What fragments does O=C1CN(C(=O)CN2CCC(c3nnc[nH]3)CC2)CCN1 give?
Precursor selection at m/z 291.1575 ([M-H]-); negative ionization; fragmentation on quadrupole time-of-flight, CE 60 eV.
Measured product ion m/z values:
81.032 106
92.026 116 C4H2N3-
93.035 85 C6H5O-
94.041 842 C4H4N3-
107.048 481
108.054 254
108.058 87 C5H6N3-
120.056 999 C6H6N3-
133.051 289
134.061 230 C8H8NO-
151.098 320 C7H11N4-
163.098 200 C8H11N4-
